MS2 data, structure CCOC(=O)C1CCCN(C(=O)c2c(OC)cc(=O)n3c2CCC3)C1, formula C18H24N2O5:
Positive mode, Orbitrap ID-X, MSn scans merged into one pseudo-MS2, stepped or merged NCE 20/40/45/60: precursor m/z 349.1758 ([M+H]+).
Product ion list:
strong (>30%): 192.0654 349.1753
medium (5-30%): 108.0805 134.0599 158.1174 321.1445
weak (<5%): 79.0541 84.0806 95.0491 106.0650 112.0755 121.0521 122.0598 136.0755 162.0549 163.0626 164.0704
